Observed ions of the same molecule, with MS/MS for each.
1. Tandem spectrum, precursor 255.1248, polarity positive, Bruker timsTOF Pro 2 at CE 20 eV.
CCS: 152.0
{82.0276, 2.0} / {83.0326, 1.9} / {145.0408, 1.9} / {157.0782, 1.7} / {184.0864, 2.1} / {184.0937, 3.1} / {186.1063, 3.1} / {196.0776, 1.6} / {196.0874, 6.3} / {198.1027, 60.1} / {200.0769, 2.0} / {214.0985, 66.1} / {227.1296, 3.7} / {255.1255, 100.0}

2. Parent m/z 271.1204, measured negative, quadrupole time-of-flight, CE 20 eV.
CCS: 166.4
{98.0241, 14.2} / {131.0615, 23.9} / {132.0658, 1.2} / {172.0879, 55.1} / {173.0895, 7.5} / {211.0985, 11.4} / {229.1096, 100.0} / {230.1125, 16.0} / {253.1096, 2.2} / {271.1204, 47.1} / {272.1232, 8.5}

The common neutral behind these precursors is 272.1281 from 255.1248 as [M+H-H2O]+; 272.1277 from 271.1204 as [M-H]-.
What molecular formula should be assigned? C14H16N4O2. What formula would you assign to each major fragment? from the [M+H-H2O]+ precursor, 227.1296 C13H15N4+; 214.0985 C12H12N3O+; 198.1027 C12H12N3+; 196.0874 C12H10N3+. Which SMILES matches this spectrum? CC(=O)NCC(=O)Nc1ccccc1-n1nccc1C.
